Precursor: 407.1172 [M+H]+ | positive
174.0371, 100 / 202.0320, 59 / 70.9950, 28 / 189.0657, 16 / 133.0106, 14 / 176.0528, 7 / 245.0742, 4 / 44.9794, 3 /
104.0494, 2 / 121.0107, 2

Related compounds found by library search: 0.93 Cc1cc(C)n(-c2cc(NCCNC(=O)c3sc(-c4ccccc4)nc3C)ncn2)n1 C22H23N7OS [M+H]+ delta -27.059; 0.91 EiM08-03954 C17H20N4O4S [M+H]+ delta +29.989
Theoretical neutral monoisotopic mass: 406.1100
Elemental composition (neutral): C21H18N4O3S
What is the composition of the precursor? C21H19N4O3S+
Interpreted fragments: 202.0320 C11H8NOS+; 189.0657 C10H9N2O2+; 174.0371 C10H8NS+
What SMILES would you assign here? Cc1nc(-c2ccccc2)sc1C(=O)NCCn1nc(-c2ccco2)ccc1=O
MS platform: Orbitrap ID-X
Which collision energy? NCE 60
